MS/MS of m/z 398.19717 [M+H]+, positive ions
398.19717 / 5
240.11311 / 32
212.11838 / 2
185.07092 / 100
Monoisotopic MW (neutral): 397.1903
Possible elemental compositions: C24H23N5O (-0.9 ppm), C23H27NO5 (+2.4 ppm), C14H32N5O4PS (-3.4 ppm), C13H26ClF2N9O (-4.5 ppm); 32 CHNOPSFCl formulas within 5 ppm
Proposed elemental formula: C24H23N5O
Major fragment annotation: 240.11311 C14H14N3O+, 185.07092 C11H9N2O+
Top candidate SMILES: Cc1c(C(=O)N2CCC(c3ccc4cccnc4n3)CC2)cnn1-c1ccccc1
Instrument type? Orbitrap ID-X
Which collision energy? NCE 30
